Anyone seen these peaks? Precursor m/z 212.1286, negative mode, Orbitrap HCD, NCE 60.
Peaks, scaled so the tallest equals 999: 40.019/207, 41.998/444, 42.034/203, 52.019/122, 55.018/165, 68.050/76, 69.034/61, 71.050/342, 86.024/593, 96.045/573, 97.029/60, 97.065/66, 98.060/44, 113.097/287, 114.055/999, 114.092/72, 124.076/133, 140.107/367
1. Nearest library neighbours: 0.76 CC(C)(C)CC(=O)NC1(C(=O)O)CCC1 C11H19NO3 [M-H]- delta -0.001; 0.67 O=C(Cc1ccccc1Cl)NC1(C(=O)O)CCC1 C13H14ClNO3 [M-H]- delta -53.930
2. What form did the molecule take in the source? [M-H]-
3. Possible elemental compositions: C11H19NO3 (-2.9 ppm)
4. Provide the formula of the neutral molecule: C11H19NO3
5. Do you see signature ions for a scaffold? 41.998 = cyanate
6. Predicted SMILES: CC(C)C(C)C(=O)NC1(C(=O)O)CCC1
